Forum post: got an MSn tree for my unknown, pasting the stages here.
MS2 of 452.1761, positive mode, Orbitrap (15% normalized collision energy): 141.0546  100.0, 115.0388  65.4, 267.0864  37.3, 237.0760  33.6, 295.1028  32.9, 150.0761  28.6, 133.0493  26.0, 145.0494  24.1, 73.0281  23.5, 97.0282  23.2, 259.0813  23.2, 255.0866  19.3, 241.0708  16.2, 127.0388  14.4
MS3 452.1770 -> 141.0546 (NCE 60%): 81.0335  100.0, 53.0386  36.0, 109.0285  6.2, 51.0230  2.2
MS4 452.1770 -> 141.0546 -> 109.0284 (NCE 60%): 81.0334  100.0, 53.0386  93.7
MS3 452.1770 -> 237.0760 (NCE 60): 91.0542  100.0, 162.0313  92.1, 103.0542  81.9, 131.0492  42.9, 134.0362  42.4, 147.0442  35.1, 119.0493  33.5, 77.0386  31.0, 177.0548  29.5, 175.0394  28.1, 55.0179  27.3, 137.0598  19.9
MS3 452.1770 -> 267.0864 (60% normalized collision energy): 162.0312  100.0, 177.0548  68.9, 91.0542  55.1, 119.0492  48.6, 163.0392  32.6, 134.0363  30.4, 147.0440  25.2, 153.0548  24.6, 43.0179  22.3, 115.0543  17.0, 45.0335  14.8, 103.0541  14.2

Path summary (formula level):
C18H30NO12+ -(C11H21NO9)-> C7H9O3+ -(CH4O)-> C6H5O2+
C18H30NO12+ -(C6H17NO7)-> C12H13O5+
C18H30NO12+ -(C5H15NO6)-> C13H15O6+
Adduct	[M+NH4]+
Formula	C18H26O12
Class	Organooxygen compounds / Carbohydrates and carbohydrate conjugates
Name	2-(4-Hydroxy-3-methoxyphenoxy)-6-[(3,4,5-trihydroxyoxan-2-yl)oxymethyl]oxane-3,4,5-triol
Smiles	COc1cc(OC2OC(COC3OCC(O)C(O)C3O)C(O)C(O)C2O)ccc1O
